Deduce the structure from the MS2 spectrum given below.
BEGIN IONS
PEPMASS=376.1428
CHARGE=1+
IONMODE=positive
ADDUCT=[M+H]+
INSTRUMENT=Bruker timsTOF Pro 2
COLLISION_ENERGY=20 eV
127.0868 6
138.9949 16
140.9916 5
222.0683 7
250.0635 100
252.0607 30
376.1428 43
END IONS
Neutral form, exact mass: 375.1350
Proposed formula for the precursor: C19H23ClN3O3+
Label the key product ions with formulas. 250.0635 C13H13ClNO2+, 222.0683 C12H13ClNO+, 138.9949 C7H4ClO+
Interpret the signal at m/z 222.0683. C12H13ClNO+
Which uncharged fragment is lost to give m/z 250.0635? C6H10N2O
State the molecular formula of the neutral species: C19H22ClN3O3
IHD? 10
What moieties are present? amide; benzene ring; piperidine; aryl chloride
Structure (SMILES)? Cc1cc(CN(C)C(=O)C2CCCN(C(=O)c3ccc(Cl)cc3)C2)no1
Proposed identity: 1-(4-chlorobenzoyl)-N-methyl-N-[(5-methyl-1,2-oxazol-3-yl)methyl]piperidine-3-carboxamide
